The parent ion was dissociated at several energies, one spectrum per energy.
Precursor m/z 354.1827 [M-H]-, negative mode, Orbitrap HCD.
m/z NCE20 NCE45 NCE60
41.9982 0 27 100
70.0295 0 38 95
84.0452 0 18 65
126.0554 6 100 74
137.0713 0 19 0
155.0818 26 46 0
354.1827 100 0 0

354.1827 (C20H24N3O3-) dominates at low energy and 41.9982 (CNO-) at high energy.
- Main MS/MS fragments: 155.0818 C7H11N2O2-, 137.0713 C7H9N2O-, 126.0554 C6H8NO2-, 84.0452 C4H6NO-, 70.0295 C3H4NO-, 41.9982 CNO-
- MolecularFormula: C20H25N3O3
- Identify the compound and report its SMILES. CC1(C(=O)NC2CC(=O)N(C3CC3c3ccccc3)C2)CCC(=O)NC1
